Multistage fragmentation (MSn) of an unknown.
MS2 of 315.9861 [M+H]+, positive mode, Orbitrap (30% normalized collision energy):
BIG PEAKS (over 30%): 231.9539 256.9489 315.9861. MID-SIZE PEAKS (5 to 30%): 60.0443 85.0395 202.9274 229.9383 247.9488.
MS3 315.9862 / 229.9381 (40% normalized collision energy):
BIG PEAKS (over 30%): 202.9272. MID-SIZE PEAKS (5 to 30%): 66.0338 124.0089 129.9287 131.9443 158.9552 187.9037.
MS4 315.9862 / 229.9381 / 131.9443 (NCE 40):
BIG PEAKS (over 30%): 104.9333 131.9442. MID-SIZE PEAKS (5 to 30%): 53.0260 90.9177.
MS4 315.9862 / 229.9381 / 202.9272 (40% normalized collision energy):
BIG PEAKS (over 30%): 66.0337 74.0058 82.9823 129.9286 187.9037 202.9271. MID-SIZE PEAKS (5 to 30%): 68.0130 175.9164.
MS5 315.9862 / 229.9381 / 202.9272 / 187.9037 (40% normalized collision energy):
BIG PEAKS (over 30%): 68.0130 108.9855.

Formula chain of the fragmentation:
C9H11BrN5OS+, minus C3H6N2O gives C6H5BrN3S+, minus CHN gives C5H4BrN2S+, minus CH3 gives C4HBrN2S+
- Elemental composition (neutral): C9H10BrN5OS
- Canonical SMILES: CSc1ncc(Br)c(NCc2nnc(C)o2)n1
